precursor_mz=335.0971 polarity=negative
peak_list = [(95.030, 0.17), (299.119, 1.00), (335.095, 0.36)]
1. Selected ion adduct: [M+Cl]-
2. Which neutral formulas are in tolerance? C8H19F2N6O2P (+0.6 ppm), C17H17FN2O2 (+1.0 ppm), C12H20F4N2S (-2.1 ppm), C9H24N4O3S2 (-4.3 ppm); 18 CHNOPSFCl formulas within 5 ppm
3. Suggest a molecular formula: C17H17FN2O2
4. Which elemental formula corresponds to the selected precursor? C17H17ClFN2O2-
5. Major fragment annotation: 299.119 C17H16FN2O2-, 95.030 C6H4F-
6. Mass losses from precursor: ClH (hydrogen chloride) to 299.119
7. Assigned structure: CC(NC(=O)CNC(=O)c1cccc(F)c1)c1ccccc1
8. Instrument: Orbitrap ID-X
9. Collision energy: NCE 15/20/60 merged
